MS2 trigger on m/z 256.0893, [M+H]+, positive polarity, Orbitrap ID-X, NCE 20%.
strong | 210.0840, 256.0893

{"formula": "C11H11F2N3O2", "precursor_ion": "C11H12F2N3O2+", "fragments": "210.0840 C10H10F2N3+", "rdbe": "7", "groups": "carboxylic acid, pyridine, pyrazole", "smiles": "Cc1cc(C(F)F)c2c(C)nn(CC(=O)O)c2n1"}
